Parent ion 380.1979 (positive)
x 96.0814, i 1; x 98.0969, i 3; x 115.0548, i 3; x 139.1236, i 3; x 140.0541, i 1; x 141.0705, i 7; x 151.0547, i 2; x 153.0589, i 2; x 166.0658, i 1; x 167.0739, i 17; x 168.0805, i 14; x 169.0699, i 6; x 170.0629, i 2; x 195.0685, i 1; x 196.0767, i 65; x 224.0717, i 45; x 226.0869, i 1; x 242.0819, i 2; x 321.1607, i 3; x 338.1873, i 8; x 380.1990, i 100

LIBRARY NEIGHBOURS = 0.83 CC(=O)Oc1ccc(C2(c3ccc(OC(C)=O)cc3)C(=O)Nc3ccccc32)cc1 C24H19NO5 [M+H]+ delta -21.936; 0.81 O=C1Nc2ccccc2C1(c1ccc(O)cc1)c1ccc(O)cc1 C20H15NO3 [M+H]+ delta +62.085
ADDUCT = [M+H]+
FORMULA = C22H25N3O3
NEUTRAL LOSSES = C2H2O (ketene) to 338.1873
SMILES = CC(=O)NCC1CCCN(C(=O)c2cncc(-c3ccc4c(c3)CCO4)c2)C1
NAME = N-({1-[5-(2,3-dihydro-1-benzofuran-5-yl)pyridine-3-carbonyl]piperidin-3-yl}methyl)acetamide
INSTRUMENT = Bruker timsTOF Pro 2
COLLISION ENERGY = 20/40/60 eV combined
CCS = 198.9
